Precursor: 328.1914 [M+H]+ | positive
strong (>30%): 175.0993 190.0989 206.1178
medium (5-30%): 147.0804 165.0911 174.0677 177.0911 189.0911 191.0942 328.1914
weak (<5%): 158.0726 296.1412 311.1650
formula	C20H25NO3
smiles	CCc1ccc(OCC2NCCc3cc(OC)c(OC)cc32)cc1
instrument	Orbitrap ID-X
collision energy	NCE 30
